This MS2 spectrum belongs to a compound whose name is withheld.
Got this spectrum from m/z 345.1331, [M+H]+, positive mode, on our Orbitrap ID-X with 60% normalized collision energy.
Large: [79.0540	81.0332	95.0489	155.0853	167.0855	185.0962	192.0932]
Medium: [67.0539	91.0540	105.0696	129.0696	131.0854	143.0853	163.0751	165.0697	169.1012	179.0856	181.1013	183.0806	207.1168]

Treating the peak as [M+H]+ leaves a neutral of 345.1331 - 1.0073 = 344.1258 Da.
We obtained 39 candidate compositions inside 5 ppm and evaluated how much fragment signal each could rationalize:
C19H20O6 -0.5 ppm, 100%
C10H14F2N10O2 -3.2 ppm, 100%
C20H21FO2S +3.5 ppm, 100%
C20H16N4O2 -4.4 ppm, 100%
Rather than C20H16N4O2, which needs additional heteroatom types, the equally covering C19H20O6 is selected (-0.5 ppm, RDBE 10).
The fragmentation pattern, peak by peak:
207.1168 C16H15+, loss of C3H6O6
185.0962 C13H13O+, loss of C6H8O5
167.0855 C13H11+, loss of C6H10O6
155.0853 C12H11+, loss of C7H10O6
129.0696 C10H9+, loss of C9H12O6
95.0489 C6H7O+, loss of C13H14O5
91.0540 C7H7+, loss of C12H14O6
81.0332 C5H5O+, loss of C14H16O5
79.0540 C6H7+, loss of C13H14O6
Pieces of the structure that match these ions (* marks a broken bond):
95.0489 *CC(*)c1ccoc1
81.0332 *C(*)c1ccoc1
Hit: Teucrin A, C19H20O6, CC1C(O)C2OC(=O)C3=C2C(CCC3)C12CC(c1ccoc1)OC2=O
Natural-product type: Terpenoids; Diterpenoids; Colensane and Clerodane diterpenoids
